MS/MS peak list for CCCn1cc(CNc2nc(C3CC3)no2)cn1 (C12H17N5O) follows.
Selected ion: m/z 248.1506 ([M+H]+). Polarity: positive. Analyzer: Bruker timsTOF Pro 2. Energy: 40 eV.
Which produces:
Peak m/z	I(rel)
81.045	100
95.061	3
123.093	18
124.052	16
CCS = 163.4
